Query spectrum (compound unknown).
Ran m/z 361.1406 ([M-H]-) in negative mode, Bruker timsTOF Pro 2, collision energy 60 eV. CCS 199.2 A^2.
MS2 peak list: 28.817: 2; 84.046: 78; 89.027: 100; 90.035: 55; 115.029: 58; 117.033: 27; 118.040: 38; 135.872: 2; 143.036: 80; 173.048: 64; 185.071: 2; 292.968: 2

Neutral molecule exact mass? 362.1491. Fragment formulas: 173.048 C8H5N4O-, 143.036 C7H3N4-, 90.035 C6H4N-, 89.027 C6H3N-, 84.046 C4H6NO-. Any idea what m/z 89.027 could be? C6H3N-. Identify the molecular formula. C19H18N6O2. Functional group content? amide, nitrile, benzene ring. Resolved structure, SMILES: N#CCc1ccc(NC(=O)CCCNC(=O)c2ccc3[nH]nnc3c2)cc1.
